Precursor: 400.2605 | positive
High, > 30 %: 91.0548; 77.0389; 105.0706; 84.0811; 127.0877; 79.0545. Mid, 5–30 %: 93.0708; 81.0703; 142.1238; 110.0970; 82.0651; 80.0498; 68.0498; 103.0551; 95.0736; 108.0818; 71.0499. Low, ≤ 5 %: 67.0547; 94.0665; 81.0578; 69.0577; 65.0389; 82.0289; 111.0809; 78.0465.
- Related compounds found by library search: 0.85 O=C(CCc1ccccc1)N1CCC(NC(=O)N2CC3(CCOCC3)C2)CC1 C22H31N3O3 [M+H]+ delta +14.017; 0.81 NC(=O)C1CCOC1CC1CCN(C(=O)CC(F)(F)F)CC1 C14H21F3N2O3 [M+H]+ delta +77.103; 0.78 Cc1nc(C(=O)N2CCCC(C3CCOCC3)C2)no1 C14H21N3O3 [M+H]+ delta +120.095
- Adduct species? [M+H]+
- Calculate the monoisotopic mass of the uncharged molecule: 399.2522
- Formula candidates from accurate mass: C20H40ClF2NS (-1.5 ppm), C23H33N3O3 (+2.6 ppm), C20H37N3O3S (-5.9 ppm), C15H32F3N7O2 (-9.4 ppm); 45 CHNOPSFCl formulas within 10 ppm
- Identify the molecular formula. C23H33N3O3
- Any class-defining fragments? 91.0548 = benzyl/tropylium, 84.0811 = tetrahydropyridinium (piperidine type), 77.0389 = phenyl
- 2D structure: COCC1(C2CC2)CN(C(=O)NC2CCN(C(=O)CCc3ccccc3)CC2)C1
- Instrument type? Bruker timsTOF Pro 2
- CE: 60 eV
- Collision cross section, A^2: 193.4
